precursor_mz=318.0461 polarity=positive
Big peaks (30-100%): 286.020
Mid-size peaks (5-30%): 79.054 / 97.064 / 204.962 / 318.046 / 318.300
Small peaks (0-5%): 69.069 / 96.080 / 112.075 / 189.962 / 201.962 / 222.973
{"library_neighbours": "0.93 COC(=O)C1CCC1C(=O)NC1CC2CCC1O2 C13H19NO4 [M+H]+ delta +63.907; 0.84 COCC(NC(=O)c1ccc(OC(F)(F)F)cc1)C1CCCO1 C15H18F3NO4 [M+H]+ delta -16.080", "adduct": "[M+H]+", "neutral_mass": "317.0392", "formula": "C12H15NO5S2", "fragments": "286.020 C11H12NO4S2+; 204.962 C6H5O4S2+; 97.064 C6H9O+; 96.080 C6H10N+; 79.054 C6H7+", "groups": "ester; methoxy; sulfonamide; morpholine; pyrrolidine; thiophene", "smiles": "COC(=O)c1sccc1S(=O)(=O)N1C2CCC1COC2", "instrument": "Orbitrap ID-X", "collision_energy": "20% (normalized)"}
